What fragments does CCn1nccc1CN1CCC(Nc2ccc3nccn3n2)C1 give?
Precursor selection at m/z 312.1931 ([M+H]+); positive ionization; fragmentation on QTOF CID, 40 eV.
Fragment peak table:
#ProductMz  int  Ion
109.077  100.0  C6H9N2+
81.046  46.1  C4H5N2+
161.083  35.0  C8H9N4+
120.057  14.0  C6H6N3+
135.068  10.1  C6H7N4+
175.099  5.4  C9H11N4+
173.083  5.0  C9H9N4+
202.110  4.7  C10H12N5+
82.066  3.8  C5H8N+
159.068  3.1  C8H7N4+
216.126  2.2  C11H14N5+
147.067  2.1  C7H7N4+
